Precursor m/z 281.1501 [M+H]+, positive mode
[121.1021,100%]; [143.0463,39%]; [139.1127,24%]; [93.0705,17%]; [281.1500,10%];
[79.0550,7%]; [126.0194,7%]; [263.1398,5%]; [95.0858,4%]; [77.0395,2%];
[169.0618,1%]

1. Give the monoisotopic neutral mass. 280.1423
2. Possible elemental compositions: C14H20N2O4 (+1.8 ppm), C8H21N6O3P (+5.5 ppm), C13H23F2O2P (+8.7 ppm); 18 CHNOPSFCl formulas within 10 ppm
3. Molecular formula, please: C14H20N2O4
4. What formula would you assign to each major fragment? 143.0463 C5H7N2O3+, 139.1127 C9H15O+, 121.1021 C9H13+, 93.0705 C7H9+, 79.0550 C6H7+
5. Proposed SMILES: O=C(NC1CCOC12CCCCC2)c1cc(CO)on1
6. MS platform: Bruker timsTOF Pro 2
7. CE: 20 eV
8. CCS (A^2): 164.8
